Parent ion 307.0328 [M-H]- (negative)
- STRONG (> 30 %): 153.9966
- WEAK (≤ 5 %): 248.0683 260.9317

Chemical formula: C12H12N4O2S2
Precursor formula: C12H11N4O2S2-
functional_groups: nitro; thioether; benzene ring
Write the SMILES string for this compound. C=CCn1c(CSc2ccccc2[N+](=O)[O-])n[nH]c1=S
Which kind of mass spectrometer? Orbitrap ID-X
Collision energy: NCE 15
